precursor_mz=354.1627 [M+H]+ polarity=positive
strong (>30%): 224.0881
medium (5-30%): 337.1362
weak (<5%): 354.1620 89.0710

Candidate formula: C20H20FN3O2
Groups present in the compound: amide; benzene ring; indole; aryl fluoride
Suggested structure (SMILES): NC(=O)CCNC(=O)CCc1c(-c2ccccc2)[nH]c2ccc(F)cc12
Compound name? N-(2-carbamoylethyl)-3-(5-fluoro-2-phenyl-1H-indol-3-yl)propanamide
Instrument: Bruker timsTOF Pro 2
Which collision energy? 20 eV
